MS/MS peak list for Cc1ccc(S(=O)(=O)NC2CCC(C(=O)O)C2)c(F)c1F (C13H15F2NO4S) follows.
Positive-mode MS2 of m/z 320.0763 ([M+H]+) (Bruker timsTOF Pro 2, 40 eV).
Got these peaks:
| Ion m/z | I |
| ----- | ----- |
| 115.054 | 13 |
| 117.071 | 13 |
| 117.076 | 11 |
| 118.075 | 11 |
| 120.046 | 13 |
| 127.036 | 98 |
| 130.064 | 20 |
| 134.006 | 3 |
| 149.061 | 11 |
| 155.043 | 39 |
| 162.072 | 9 |
| 176.071 | 100 |
| 176.088 | 16 |
| 176.998 | 5 |
| 201.004 | 3 |
Ion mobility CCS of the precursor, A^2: 189.1
